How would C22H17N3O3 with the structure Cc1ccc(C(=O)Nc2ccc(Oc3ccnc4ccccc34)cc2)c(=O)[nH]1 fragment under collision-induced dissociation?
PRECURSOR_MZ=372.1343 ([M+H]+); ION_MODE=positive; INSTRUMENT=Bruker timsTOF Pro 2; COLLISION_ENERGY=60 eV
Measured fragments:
BIG PEAKS (> 30 %): [237.103 [C15H13N2O+]	146.060 [C9H8NO+]	129.058 [C9H7N+]]
MID-SIZE PEAKS (5–30 %): [220.076 [C15H10NO+]	209.108 [C14H13N2+]	192.081 [C14H10N+]	109.053 [C6H7NO+]	92.050 [C6H6N+]]
Collision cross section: 199.1
